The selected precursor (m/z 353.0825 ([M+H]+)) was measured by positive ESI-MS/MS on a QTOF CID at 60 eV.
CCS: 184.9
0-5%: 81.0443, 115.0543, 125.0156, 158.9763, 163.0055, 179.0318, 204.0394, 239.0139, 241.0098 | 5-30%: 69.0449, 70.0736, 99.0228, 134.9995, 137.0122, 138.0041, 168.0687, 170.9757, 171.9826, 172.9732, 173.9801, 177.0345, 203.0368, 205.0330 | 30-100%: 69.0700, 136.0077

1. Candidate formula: C17H18Cl2N2O2
2. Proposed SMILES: O=C(OC(Cn1ccnc1)c1ccc(Cl)cc1Cl)C1CCCC1
